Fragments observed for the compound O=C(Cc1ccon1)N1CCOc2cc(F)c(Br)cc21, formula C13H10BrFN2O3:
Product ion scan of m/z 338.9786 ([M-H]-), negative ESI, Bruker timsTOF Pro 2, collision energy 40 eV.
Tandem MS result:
big peaks: 78.919 229.963. mid-size peaks: 80.014 108.009 109.019 130.028 131.037 150.035. small peaks: 108.071 150.042 176.047 183.056.
Collision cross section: 165.0
